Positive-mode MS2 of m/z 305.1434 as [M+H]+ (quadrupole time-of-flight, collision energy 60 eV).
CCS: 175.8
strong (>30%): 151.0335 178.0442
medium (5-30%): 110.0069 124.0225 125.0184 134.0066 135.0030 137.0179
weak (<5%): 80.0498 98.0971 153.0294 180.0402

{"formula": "C15H20N4OS", "rdbe": "8", "smiles": "CC(Nc1ncnc2ccsc12)C(=O)N1CCCCC1C"}
